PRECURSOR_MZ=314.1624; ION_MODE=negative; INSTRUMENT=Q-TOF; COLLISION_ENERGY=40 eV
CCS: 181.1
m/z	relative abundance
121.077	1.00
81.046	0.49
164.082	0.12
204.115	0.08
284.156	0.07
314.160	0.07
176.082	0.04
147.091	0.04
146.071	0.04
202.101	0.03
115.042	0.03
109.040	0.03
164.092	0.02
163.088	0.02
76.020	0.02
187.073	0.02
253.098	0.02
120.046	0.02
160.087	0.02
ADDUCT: [M-H]-
FORMULA: C16H21N5O2
GROUPS: amide, pyridine, pyrazole
SMILES: CN(C)c1ccc(C(=O)NC2CCOC2c2ccnn2C)cn1
